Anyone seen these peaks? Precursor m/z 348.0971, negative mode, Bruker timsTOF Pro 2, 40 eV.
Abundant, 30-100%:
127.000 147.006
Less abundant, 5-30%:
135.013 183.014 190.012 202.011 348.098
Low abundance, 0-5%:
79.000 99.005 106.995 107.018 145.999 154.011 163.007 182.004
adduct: [M-H]-
neutral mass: 349.1038
precursor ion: C17H13F3N3O2-
fragments: 183.014 C8H3F2NO2-, 147.006 C6H2F3O-, 127.000 C6HF2O-
formula: C17H14F3N3O2
rdbe: 11
groups: amide, phenol, benzene ring, pyridine, imidazole, aryl fluoride
smiles: Cc1cccn2cc(CCNC(=O)c3cc(F)c(F)c(O)c3F)nc12
